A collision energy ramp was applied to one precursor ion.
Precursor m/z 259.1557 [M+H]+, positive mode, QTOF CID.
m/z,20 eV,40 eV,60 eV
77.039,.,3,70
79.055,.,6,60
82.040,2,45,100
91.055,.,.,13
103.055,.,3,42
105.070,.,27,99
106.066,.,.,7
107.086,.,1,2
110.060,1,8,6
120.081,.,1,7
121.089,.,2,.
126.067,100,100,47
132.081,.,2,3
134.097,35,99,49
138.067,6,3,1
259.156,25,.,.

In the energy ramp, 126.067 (C5H8N3O+) starts as the base peak and 82.040 (C3H4N3+) ends as it.
Question: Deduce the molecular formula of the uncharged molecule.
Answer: C14H18N4O
Question: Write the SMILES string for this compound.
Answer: n12c(CNc3c(C)cccc3C)nnc1COCC2
